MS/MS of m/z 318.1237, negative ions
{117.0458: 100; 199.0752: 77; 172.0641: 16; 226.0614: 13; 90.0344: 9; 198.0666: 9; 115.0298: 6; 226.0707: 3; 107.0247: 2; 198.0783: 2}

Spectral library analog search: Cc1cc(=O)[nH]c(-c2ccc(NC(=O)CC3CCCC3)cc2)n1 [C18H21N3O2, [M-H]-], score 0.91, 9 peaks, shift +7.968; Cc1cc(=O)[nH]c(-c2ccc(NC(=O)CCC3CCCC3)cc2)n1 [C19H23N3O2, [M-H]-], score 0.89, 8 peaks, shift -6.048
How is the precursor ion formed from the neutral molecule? [M-H]-
Which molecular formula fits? C19H17N3O2
Which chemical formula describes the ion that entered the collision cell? C19H16N3O2-
Structure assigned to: N-[4-(4-methyl-6-oxo-1,6-dihydropyrimidin-2-yl)phenyl]-2-phenylacetamide
Canonical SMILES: Cc1cc(=O)[nH]c(-c2ccc(NC(=O)Cc3ccccc3)cc2)n1
Instrument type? Bruker timsTOF Pro 2
Collision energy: 60 eV
CCS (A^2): 186.0
